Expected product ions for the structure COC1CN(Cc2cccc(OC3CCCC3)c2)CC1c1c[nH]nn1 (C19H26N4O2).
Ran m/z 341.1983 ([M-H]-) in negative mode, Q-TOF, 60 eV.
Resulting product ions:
94.040 242
104.038 606
106.042 702
107.049 999
108.057 556
109.029 202
118.030 530
120.043 90
132.044 106
133.052 792
135.068 470
165.078 109
